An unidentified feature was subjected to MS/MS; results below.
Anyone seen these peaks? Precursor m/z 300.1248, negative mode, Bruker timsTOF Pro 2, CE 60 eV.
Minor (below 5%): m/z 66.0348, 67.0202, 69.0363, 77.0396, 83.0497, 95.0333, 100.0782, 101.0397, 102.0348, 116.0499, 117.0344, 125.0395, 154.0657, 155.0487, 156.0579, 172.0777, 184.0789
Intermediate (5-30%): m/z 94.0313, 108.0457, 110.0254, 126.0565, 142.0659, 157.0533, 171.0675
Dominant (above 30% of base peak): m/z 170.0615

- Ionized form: [M-H]-
- State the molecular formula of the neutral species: C17H19NO4
- 2D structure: CC(C)(CC(=O)NC(c1ccccc1)c1ccco1)C(=O)O
